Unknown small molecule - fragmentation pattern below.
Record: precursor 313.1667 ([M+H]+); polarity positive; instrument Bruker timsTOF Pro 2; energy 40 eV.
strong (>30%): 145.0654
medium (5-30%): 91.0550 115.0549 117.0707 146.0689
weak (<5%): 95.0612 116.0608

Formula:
C17H20N4O2
Inferred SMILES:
CNC(=O)C(Cc1c[nH]cn1)NC(=O)c1cccc(C2CC2)c1
